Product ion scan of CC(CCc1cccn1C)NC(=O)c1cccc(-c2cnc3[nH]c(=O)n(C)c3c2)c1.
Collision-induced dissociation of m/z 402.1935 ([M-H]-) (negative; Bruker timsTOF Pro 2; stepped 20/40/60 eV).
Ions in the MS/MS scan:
223.074:776 224.084:132[C13H10N3O-] 278.081:150[C15H10N4O2-] 293.101:208 402.192:999[C23H24N5O2-]
Collision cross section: 211.2
